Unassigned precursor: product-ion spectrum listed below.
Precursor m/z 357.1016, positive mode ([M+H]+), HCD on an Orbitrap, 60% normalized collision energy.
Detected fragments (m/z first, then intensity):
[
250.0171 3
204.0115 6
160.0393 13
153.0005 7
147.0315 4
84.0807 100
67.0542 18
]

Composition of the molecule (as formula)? C17H16N4O3S
Enter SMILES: NC1(c2noc(-c3csc(-c4ccc5c(c4)OCO5)n3)n2)CCCC1
